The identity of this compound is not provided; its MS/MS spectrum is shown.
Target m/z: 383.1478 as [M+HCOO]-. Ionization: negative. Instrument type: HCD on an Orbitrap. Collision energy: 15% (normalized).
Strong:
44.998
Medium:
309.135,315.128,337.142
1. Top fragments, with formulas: 337.142 C17H17N6O2-
2. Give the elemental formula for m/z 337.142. C17H17N6O2-
3. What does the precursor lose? CH2O2 (formic acid from the adduct) to 337.142
4. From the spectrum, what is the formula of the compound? C17H18N6O2
5. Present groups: amide; benzene ring; pyrazole
6. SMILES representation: O=C(Nc1cnn(CC2CCCO2)c1)c1cn(-c2ccccc2)nn1
